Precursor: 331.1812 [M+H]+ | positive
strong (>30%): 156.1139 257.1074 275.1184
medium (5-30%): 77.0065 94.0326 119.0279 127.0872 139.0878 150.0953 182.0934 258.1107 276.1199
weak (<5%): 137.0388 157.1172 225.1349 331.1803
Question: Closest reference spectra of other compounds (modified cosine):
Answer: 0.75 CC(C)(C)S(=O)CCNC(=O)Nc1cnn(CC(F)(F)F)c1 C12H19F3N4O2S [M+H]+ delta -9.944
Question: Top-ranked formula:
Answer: C14H26N4O3S
Question: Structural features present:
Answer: urea
Question: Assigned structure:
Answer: CC(C)c1noc(CCNC(=O)NCCS(=O)C(C)(C)C)n1
Question: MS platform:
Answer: Bruker timsTOF Pro 2
Question: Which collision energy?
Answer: 20 eV
Question: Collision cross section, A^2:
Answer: 256.7
